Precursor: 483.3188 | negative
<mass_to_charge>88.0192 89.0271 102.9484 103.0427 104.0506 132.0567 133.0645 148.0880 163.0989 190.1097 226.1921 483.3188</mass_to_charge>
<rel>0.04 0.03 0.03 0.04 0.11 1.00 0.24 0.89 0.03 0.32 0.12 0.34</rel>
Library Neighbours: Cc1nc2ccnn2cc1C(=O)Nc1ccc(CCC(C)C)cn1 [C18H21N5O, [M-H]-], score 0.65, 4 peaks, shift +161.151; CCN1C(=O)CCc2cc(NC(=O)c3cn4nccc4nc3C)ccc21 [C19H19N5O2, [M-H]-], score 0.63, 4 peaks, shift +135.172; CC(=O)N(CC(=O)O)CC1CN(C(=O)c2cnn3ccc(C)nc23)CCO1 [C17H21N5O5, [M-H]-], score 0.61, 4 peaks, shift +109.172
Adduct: [M-H]-
Candidate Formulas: C17H44N10O4S (-1.4 ppm), C25H48N4OS2 (-1.8 ppm), C25H40N8O2 (-2.8 ppm), C17H41FN10O5 (+3.2 ppm), C22H49N2O7P (-3.4 ppm); 38 CHNOPSFCl formulas within 5 ppm
Formula: C25H40N8O2
Smiles: CC(=O)NC1CC(NC(C)(C)C)CCC1N1CCC(Nc2ncnc3cc(C(C)(C)C)nn23)C1=O
Instrument: Orbitrap ID-X, MSn scans merged into one pseudo-MS2
Collision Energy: stepped or merged NCE 20/40/60
